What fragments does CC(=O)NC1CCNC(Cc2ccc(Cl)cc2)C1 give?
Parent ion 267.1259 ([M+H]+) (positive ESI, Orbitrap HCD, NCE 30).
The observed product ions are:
1) 44.049|35 (C2H6N+)
2) 56.049|44 (C3H6N+)
3) 60.044|110 (C2H6NO+)
4) 86.060|143 (C4H8NO+)
5) 125.015|272 (C7H6Cl+)
6) 154.042|29 (C8H9ClN+)
7) 163.031|54 (C10H8Cl+)
8) 166.042|30 (C9H9ClN+)
9) 180.058|128 (C10H11ClN+)
10) 191.063|40 (C12H12Cl+)
11) 206.074|37 (C12H13ClN+)
12) 208.089|1000 (C12H15ClN+)
13) 225.116|23 (C12H18ClN2+)
14) 250.100|511 (C14H17ClNO+)
15) 267.126|660 (C14H20ClN2O+)
